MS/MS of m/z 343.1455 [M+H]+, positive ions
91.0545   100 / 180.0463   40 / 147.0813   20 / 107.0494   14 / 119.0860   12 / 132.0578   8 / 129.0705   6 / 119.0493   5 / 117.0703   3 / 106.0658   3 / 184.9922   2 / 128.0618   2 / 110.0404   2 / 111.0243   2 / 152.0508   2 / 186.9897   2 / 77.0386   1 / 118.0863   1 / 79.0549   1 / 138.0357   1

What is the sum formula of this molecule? C19H19FN2O3
Motif-indicating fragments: 91.0545 = benzyl/tropylium
What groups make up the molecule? amide, benzene ring, aryl fluoride
What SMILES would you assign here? C=CCOc1ccccc1CNC(=O)c1cc(NC(C)=O)ccc1F
Which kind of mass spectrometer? Bruker timsTOF Pro 2
Collision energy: 40 eV
CCS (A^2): 180.9
